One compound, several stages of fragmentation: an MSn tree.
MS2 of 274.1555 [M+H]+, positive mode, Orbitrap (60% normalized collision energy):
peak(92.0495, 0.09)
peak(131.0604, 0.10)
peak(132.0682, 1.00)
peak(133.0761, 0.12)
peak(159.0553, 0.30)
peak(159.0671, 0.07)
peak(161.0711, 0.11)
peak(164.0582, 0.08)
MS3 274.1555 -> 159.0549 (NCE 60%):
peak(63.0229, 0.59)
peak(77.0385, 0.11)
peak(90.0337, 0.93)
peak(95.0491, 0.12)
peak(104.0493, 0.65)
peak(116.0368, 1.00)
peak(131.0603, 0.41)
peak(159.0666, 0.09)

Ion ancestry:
C15H20N3O2+ -(C6H13NO)-> C9H7N2O+
From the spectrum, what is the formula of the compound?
C15H19N3O2
Top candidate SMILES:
CCC1COCCN1C(=O)c1ccc2c(c1)ncn2C
